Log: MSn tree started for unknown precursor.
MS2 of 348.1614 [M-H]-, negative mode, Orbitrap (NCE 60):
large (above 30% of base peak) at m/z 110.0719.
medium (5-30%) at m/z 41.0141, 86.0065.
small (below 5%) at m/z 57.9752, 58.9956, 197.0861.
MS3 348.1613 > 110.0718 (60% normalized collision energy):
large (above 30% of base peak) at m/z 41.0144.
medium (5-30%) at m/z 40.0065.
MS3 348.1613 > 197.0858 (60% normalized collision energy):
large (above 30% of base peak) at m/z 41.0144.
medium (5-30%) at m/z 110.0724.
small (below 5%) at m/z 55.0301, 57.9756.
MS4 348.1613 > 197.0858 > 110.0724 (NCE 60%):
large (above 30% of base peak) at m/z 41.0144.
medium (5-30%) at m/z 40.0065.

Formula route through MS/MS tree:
C15H22N7OS- -(C10H14N4OS)-> C5H8N3-
C15H22N7OS- -(C7H9N3O)-> C8H13N4S- -(C3H5NS)-> C5H8N3-
Anyone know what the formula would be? C15H23N7OS. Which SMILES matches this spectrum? CCc1nsc(N2CCN(C(=O)Nc3cn(C)nc3CC)CC2)n1.
